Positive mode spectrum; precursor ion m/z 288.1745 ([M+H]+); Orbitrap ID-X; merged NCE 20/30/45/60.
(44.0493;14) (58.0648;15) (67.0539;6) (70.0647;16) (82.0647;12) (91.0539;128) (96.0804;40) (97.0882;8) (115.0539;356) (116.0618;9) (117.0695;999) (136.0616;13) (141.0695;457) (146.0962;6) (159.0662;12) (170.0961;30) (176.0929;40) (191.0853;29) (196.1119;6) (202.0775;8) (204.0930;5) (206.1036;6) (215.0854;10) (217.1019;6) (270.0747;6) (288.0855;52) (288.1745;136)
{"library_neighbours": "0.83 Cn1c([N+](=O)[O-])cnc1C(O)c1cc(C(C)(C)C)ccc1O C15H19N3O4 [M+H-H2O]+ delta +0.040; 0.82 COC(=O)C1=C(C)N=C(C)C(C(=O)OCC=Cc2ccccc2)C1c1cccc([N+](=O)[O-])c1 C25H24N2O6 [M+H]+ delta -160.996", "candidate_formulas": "C13H22F5N (-0.1 ppm), C21H21N (-0.6 ppm), C18H22FNO (-4.6 ppm); 6 CHNOPSFCl formulas within 5 ppm", "formula": "C21H21N", "fragments": "141.0695 C11H9+; 117.0695 C9H9+; 115.0539 C9H7+; 91.0539 C7H7+", "class": "Benzenoids > Naphthalenes", "smiles": "CN(CC=Cc1ccccc1)Cc1cccc2ccccc12", "name": "Naftifine"}
